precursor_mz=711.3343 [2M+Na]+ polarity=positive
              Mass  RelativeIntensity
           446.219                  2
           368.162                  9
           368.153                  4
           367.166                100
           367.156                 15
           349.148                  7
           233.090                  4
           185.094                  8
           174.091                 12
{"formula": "C19H24N2O4", "fragments": "233.090 C10H14N2NaO3+; 174.091 C11H12NO+", "rdbe": "9", "smiles": "COc1ccc(CNC(=O)NC(C)(CO)c2ccccc2)cc1OC", "instrument": "Bruker timsTOF Pro 2", "collision_energy": "60 eV", "ccs": "255.3"}
